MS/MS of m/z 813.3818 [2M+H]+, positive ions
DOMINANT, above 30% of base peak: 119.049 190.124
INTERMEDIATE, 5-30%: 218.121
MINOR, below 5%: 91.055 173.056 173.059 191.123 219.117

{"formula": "C22H25F3N2O2", "smiles": "Cc1ccccc1C(=O)NC(C(=O)NC(C)c1ccc(C(F)(F)F)cc1)C(C)C", "name": "3-methyl-2-[(2-methylphenyl)formamido]-N-{1-[4-(trifluoromethyl)phenyl]ethyl}butanamide", "instrument": "Bruker timsTOF Pro 2", "collision_energy": "60 eV", "ccs": "264.9"}
